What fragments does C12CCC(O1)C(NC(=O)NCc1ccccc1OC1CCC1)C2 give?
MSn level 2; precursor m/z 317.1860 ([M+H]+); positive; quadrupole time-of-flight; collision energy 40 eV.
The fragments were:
79.054 44
91.055 67
105.070 49
107.050 63
114.092 100
119.049 64
133.065 82
161.096 39
Ion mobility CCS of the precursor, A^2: 174.9
